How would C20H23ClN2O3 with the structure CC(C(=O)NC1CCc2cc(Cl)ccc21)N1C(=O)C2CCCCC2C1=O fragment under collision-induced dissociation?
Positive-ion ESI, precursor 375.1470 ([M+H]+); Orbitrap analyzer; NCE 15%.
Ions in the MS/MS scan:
151.0309 100 C9H8Cl+
180.1021 24 C10H14NO2+
208.0969 38 C11H14NO3+
225.1236 64 C11H17N2O3+
